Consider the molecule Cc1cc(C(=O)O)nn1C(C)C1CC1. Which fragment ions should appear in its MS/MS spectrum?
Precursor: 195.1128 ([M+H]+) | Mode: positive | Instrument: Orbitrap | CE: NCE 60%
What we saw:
high [>30%]: 41.038 [C3H5+] | mid [5-30%]: 69.069 [C5H9+], 127.050 [C5H7N2O2+], 109.039 [C5H5N2O+], 55.054 [C4H7+], 53.038 [C4H5+] | low [<5%]: 67.054 [C5H7+], 54.034
